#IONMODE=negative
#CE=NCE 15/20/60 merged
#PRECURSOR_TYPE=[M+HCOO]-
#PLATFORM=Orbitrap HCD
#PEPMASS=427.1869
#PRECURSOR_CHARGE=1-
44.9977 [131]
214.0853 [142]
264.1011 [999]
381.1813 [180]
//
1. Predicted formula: C22H26N2O4
2. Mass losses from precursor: CH2O2 (formic acid from the adduct) to 381.1813
3. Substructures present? ester, amide, methoxy, benzene ring
4. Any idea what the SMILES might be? COC(=O)CCCNC(=O)C(Cc1ccccc1)NC(=O)c1ccc(C)cc1
